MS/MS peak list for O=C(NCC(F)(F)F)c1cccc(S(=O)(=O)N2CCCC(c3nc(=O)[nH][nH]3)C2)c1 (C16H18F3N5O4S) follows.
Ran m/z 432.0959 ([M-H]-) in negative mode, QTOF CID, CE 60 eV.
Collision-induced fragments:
MZ|norm. int.
103.996|0.23
138.066|0.13
141.001|0.45
156.012|0.21
157.040|0.09
162.036|0.12
165.078|0.08
167.094|0.21
182.042|0.11
201.041|0.16
202.049|1.00
221.003|0.10
CCS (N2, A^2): 185.3
